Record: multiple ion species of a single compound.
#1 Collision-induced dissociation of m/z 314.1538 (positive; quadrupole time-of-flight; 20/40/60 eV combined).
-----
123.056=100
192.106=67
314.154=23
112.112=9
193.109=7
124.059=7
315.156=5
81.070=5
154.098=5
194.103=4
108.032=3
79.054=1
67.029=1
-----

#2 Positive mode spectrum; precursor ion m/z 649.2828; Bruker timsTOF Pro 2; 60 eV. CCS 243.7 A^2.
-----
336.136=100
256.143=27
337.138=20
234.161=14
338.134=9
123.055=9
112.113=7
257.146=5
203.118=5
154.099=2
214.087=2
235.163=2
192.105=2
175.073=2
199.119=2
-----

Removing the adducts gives 313.1465 from 314.1538 as [M+H]+, 313.1468 from 649.2828 as [2M+Na]+.
Molecular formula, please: C14H23N3O3S. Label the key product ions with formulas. from the [M+H]+ precursor, 192.106 C8H18NO2S+; 154.098 C7H12N3O+; 123.056 C6H7N2O+; 112.112 C7H14N+; 81.070 C6H9+. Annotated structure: CCc1cc(C(=O)N(C)C2CCCCC2S(C)(=O)=O)[nH]n1. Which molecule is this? 3-ethyl-N-(2-methanesulfonylcyclohexyl)-N-methyl-1H-pyrazole-5-carboxamide.
